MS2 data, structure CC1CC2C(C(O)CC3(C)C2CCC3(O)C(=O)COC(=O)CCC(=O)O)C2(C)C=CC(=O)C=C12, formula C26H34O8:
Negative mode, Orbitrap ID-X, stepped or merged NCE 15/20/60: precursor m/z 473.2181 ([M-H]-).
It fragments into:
dominant:
343.1898 [C21H27O4-]
intermediate:
125.0607 [C7H9O2-],294.1255 [C19H18O3-],309.1489 [C20H21O3-],373.2007 [C22H29O5-]
minor:
135.0815 [C9H11O-],159.0452 [C10H7O2-],186.0685 [C12H10O2-],201.0919 [C13H13O2-],341.1745 [C21H25O4-],473.2167 [C26H33O8-]
